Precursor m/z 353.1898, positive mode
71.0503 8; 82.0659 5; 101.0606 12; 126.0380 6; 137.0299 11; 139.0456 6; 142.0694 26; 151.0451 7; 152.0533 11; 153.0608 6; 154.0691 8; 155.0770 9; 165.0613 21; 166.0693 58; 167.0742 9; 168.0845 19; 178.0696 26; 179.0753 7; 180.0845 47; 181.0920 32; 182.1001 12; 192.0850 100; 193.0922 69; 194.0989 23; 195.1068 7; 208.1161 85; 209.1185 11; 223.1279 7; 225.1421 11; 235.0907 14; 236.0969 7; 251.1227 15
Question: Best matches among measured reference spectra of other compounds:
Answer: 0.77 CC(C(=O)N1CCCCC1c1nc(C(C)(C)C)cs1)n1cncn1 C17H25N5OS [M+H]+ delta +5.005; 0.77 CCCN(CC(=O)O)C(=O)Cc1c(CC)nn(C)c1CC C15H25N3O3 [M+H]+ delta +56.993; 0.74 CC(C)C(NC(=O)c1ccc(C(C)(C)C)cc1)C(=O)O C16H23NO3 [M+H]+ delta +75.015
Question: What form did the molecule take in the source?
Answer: [M+H]+
Question: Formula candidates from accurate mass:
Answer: C26H24O (-0.5 ppm), C18H28N2O3S (+1.3 ppm), C16H30F2N2S2 (+1.9 ppm), C13H29ClN6OS (+3.7 ppm), C12H29N6O2PS (+4.2 ppm); 44 CHNOPSFCl formulas within 10 ppm
Question: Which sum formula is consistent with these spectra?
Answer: C18H28N2O3S
Question: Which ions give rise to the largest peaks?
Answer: 208.1161 C12H18NS+, 193.0922 C11H15NS+, 192.0850 C11H14NS+
Question: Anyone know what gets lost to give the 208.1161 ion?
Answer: C6H11NO3
Question: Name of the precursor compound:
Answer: 4-(4-tert-butyl-1,3-thiazol-2-yl)-1-(3-methoxyoxolane-3-carbonyl)piperidine
Question: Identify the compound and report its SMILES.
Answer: COC1(C(=O)N2CCC(c3nc(C(C)(C)C)cs3)CC2)CCOC1
Question: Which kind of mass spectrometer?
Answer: Bruker timsTOF Pro 2
Question: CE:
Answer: 60 eV
Question: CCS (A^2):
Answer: 177.2
